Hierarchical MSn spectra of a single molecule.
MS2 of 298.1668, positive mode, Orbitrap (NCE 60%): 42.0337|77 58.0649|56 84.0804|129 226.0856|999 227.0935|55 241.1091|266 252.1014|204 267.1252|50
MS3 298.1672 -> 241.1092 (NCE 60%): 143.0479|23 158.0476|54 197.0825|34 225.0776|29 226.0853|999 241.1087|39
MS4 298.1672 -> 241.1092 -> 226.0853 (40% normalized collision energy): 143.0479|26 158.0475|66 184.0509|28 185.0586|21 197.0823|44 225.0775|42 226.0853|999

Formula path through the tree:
C16H20N5O+ -(C3H7N)-> C13H13N4O+ -(CH3)-> C12H10N4O+
Adduct: [M+H]+
Formula: C16H19N5O
Smiles: CN1CCN(c2cc3c(nn2)Oc2ccccc2N3C)CC1
Name: Pipofezine
